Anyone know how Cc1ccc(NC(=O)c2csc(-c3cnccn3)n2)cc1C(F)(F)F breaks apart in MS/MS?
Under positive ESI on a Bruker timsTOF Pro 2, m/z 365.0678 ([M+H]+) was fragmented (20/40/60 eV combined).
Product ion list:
190.007 100 C8H4N3OS+
162.013 22 C7H4N3S+
365.068 12 C16H12F3N4OS+
192.005 7
123.002 6
135.002 6
79.029 5 C4H3N2+
347.058 4 C16H10F3N4S+
109.045 2
